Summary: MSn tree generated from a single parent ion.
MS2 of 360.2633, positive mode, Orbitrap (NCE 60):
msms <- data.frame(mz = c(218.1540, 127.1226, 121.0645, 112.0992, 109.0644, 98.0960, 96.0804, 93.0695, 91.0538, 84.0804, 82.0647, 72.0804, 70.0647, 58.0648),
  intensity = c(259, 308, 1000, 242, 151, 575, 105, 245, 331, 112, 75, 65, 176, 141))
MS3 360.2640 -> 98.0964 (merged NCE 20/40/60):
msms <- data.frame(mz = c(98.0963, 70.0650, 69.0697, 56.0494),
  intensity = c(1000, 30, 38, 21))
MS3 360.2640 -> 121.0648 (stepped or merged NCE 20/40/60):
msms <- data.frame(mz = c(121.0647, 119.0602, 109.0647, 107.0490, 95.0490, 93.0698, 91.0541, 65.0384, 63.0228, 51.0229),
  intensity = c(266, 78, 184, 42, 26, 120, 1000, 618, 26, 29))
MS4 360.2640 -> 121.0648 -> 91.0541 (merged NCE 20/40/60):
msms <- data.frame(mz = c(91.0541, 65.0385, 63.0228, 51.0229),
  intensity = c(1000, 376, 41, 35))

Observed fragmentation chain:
C21H34N3O2+ -(C15H22N2O2)-> C6H12N+
C21H34N3O2+ -(C13H25N3O)-> C8H9O+ -(CH2O)-> C7H7+
Identify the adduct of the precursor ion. [M+H]+. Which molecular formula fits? C21H33N3O2. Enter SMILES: Cc1ccccc1OCC(=O)N1CCC(CN2CCN(C)CC2C)CC1.
